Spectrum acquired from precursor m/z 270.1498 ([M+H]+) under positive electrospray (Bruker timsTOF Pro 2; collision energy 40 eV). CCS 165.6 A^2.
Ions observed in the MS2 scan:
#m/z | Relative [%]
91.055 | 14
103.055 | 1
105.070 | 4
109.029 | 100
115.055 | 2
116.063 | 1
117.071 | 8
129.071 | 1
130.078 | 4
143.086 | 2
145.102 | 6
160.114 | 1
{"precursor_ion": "C17H20NO2+", "formula": "C17H19NO2", "groups": "amide, benzene ring, piperidine, furan", "smiles": "Cc1occc1C(=O)N1CCC(c2ccccc2)CC1"}
